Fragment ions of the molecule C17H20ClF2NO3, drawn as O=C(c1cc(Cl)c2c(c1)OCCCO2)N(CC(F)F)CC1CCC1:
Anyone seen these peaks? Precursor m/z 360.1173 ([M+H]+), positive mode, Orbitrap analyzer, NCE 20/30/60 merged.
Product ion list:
41.0385   11
69.0697   30
88.0189   68
108.0253   13
126.9941   20
129.0098   23
142.9892   18
157.0049   58
185.0363   100
211.0157   43
292.0550   88
360.1172   73
